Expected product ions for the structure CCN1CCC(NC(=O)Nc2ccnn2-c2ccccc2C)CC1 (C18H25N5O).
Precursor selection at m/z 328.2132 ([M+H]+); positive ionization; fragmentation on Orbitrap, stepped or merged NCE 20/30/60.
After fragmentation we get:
55.054 5
56.050 4
58.065 6
84.081 15
110.096 4
112.112 41
120.081 4
129.139 8
130.065 3
132.068 4
133.076 6
147.092 6
155.118 100
174.103 55
200.082 6
328.213 26
